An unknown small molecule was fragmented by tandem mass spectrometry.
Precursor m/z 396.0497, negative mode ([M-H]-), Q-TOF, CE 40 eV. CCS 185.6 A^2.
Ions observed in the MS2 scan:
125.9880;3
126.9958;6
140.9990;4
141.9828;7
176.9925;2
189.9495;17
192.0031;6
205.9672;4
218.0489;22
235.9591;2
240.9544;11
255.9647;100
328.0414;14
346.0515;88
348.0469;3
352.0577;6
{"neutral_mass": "397.0562", "neutral_losses": "CO2 (carbon dioxide) to 352.0577", "formula": "C15H18ClF2NO5S", "name": "3-{1-[3-chloro-4-(difluoromethoxy)benzenesulfonyl]piperidin-4-yl}propanoic acid", "smiles": "O=C(O)CCC1CCN(S(=O)(=O)c2ccc(OC(F)F)c(Cl)c2)CC1"}
